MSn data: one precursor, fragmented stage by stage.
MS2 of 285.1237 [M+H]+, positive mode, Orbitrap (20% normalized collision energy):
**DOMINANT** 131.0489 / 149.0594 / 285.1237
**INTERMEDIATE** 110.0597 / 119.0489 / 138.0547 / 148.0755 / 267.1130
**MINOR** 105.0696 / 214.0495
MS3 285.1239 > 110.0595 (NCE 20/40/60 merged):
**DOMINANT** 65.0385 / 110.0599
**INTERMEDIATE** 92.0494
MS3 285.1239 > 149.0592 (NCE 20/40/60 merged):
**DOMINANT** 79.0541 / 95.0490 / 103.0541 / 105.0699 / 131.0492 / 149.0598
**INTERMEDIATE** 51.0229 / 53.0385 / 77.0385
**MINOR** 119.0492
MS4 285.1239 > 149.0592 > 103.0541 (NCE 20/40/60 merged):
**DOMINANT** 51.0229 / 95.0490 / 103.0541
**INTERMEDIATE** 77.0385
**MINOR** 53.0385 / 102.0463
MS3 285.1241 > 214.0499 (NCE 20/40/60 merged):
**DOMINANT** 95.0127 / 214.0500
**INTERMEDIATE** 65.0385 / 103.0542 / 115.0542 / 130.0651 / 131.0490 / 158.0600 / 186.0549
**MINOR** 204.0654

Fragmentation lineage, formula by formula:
C16H17N2O3+ -(C7H8N2O)-> C9H9O2+ -(CH2O2)-> C8H7+
1. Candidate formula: C16H16N2O3
2. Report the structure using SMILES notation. C(Cc1ccc(C(=O)O)cc1)NC(=O)c1cccc(C)n1
